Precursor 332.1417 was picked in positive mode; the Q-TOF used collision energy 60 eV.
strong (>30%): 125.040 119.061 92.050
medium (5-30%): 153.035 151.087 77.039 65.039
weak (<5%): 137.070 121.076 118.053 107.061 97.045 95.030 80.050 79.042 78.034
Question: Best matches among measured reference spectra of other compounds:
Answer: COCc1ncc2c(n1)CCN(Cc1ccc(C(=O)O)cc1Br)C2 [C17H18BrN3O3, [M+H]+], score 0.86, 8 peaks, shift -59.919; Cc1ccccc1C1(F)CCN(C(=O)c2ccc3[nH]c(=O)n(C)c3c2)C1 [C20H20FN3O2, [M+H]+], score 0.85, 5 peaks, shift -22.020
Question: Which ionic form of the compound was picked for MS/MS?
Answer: [M+H]+
Question: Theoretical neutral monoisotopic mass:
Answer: 331.1332
Question: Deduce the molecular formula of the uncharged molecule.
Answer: C17H18FN3O3
Question: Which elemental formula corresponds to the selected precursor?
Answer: C17H19FN3O3+
Question: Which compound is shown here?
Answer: 3-fluoro-4-{[2-(methoxymethyl)-5H,6H,7H,8H-pyrido[4,3-d]pyrimidin-6-yl]methyl}benzoic acid
Question: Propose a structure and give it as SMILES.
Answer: c1nc(COC)nc2c1CN(Cc1ccc(C(=O)O)cc1F)CC2
